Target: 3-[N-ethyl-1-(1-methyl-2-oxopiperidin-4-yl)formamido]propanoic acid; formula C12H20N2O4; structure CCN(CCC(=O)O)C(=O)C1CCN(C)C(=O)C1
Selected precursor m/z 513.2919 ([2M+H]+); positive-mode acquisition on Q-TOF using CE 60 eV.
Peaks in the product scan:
[96.046,58]  [112.077,374]  [118.085,63]  [140.072,999]  [154.088,81]  [167.116,78]  [185.129,601]  [197.127,396]  [239.139,156]
Ion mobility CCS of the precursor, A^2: 211.8
